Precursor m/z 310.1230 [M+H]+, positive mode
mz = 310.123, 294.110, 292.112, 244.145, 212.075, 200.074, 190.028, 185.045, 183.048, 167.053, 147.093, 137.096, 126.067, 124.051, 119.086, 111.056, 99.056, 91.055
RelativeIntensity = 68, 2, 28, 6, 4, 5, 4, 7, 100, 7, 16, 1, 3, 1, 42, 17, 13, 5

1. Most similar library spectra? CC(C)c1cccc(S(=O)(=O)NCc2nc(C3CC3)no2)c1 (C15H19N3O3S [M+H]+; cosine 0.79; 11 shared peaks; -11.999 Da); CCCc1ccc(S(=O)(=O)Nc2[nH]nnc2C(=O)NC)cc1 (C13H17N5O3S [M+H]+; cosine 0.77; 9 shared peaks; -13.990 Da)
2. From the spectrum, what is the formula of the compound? C14H19N3O3S
3. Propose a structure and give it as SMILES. Cc1noc(CCNS(=O)(=O)c2ccc(C(C)C)cc2)n1
4. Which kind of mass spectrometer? Bruker timsTOF Pro 2
5. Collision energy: 20 eV
6. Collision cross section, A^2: 173.9
